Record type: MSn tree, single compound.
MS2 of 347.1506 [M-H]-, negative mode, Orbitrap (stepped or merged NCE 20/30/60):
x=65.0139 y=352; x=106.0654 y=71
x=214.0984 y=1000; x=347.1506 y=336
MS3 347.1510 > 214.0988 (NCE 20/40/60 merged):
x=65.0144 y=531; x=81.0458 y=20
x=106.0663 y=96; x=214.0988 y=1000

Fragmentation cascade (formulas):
C20H19N4O2- -(C8H7NO)-> C12H12N3O-
formula: C20H20N4O2
smiles: Cc1ccc(NC(=O)c2cc(C(=O)Nc3ccc(C)cc3)n(C)n2)cc1
name: 1-methyl-N~3~,N~5~-bis(4-methylphenyl)-1H-pyrazole-3,5-dicarboxamide
